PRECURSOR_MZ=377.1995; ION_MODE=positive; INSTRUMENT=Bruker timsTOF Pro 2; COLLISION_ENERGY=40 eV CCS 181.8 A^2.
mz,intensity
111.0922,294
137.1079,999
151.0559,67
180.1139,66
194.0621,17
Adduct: [M+H]+
Precursor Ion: C19H26FN4O3+
Formula: C19H25FN4O3
Groups: urea, benzene ring, pyrazole, aryl fluoride
Smiles: Cc1nn(C)c(C)c1C(C)NC(=O)NCCc1cc(F)cc2c1OCOC2
Name: 1-[2-(6-fluoro-2,4-dihydro-1,3-benzodioxin-8-yl)ethyl]-3-[1-(1,3,5-trimethyl-1H-pyrazol-4-yl)ethyl]urea
